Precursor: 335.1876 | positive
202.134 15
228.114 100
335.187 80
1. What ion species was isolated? [M+H]+
2. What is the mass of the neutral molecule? 334.1794
3. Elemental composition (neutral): C20H22N4O
4. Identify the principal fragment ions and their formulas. 228.114 C13H14N3O+, 202.134 C12H16N3+
5. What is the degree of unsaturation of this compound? 12
6. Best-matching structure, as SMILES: Cc1cccc(NC(=O)N2CCCC(c3nc4ccccc4[nH]3)C2)c1
7. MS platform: Bruker timsTOF Pro 2
8. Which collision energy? 20 eV
9. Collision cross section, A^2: 184.2
